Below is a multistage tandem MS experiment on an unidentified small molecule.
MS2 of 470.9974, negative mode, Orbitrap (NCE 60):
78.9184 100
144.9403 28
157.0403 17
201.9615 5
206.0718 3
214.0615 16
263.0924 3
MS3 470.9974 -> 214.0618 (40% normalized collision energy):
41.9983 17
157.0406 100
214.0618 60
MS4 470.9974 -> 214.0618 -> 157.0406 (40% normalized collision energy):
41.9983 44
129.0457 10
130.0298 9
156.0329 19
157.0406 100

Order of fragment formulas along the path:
C19H13BrClN6O2- -(C8H5BrClN3)-> C11H8N3O2- -(C2H3NO)-> C9H5N2O-
Which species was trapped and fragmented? [M-H]-. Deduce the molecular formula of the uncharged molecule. C19H14BrClN6O2. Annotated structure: CNC(=O)c1cc(C#N)cc(C)c1NC(=O)c1cc(Br)nn1-c1ncccc1Cl. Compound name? Cyantraniliprole.
